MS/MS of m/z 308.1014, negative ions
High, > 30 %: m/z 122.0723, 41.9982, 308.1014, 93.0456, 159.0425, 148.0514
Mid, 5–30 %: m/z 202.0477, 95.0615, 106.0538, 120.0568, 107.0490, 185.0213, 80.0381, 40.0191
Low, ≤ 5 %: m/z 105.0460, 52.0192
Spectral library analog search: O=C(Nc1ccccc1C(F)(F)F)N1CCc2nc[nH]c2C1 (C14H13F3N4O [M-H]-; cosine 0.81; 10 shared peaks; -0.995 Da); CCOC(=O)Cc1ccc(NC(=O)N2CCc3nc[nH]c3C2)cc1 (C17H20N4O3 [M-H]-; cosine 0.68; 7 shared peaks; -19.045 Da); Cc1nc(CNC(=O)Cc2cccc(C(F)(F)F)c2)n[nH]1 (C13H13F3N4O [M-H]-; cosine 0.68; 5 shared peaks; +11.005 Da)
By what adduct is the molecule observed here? [M-H]-
Theoretical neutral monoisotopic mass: 309.1089
Which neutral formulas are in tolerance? C15H14F3N3O (-0.7 ppm), C11H21FN3O2PS (+3.4 ppm), C8H11F4N9 (+4.3 ppm); 19 CHNOPSFCl formulas within 5 ppm
Molecular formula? C15H14F3N3O
Which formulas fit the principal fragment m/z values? 159.0425 C8H6F3-; 148.0514 C7H6N3O-; 122.0723 C6H8N3-; 120.0568 C6H6N3-; 106.0538 C6H6N2-; 95.0615 C5H7N2-; 93.0456 C5H5N2-; 41.9982 CNO-
From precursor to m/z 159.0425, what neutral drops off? C7H7N3O
Diagnostic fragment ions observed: 41.9982 = cyanate
Annotated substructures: amide; benzene ring; imidazole; trifluoromethyl
Resolved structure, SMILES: O=C(Cc1cccc(C(F)(F)F)c1)N1CCc2nc[nH]c2C1
Name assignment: 1-{1H,4H,5H,6H,7H-IMIDAZO[4,5-C]PYRIDIN-5-YL}-2-[3-(TRIFLUOROMETHYL)PHENYL]ETHAN-1-ONE
Instrument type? Orbitrap ID-X, MSn scans merged into one pseudo-MS2
Energy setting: NCE 20/30/40/60 merged
